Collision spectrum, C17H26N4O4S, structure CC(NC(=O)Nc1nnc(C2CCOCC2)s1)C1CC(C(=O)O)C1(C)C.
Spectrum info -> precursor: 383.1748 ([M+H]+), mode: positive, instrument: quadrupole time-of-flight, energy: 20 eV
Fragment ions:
m/z: 109.1012, I: 23, ion: C8H13+
m/z: 172.1336, I: 308, ion: C9H18NO2+
m/z: 186.0700, I: 1000, ion: C7H12N3OS+
m/z: 188.0663, I: 60
m/z: 212.0496, I: 106
m/z: 229.0755, I: 25, ion: C8H13N4O2S+
m/z: 383.1755, I: 707, ion: C17H27N4O4S+
Collision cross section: 196.8
